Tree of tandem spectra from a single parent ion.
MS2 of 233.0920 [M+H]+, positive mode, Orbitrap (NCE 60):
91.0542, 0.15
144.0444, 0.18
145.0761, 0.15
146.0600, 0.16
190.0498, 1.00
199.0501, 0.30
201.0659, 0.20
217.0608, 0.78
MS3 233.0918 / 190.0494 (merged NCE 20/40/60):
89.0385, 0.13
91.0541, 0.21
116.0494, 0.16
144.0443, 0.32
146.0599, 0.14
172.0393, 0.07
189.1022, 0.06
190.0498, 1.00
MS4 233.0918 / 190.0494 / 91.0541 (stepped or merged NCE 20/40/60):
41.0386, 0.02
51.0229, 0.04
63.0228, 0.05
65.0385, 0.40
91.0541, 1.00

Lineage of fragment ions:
C12H13N2O3+, minus C2H5N gives C10H8NO3+, minus C3HNO3 gives C7H7+
Which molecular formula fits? C12H12N2O3
Suggested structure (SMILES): COc1ccc(C(=O)O)cc1-c1ccnn1C
Which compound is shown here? 4-methoxy-3-(1-methyl-1H-pyrazol-5-yl)benzoic acid
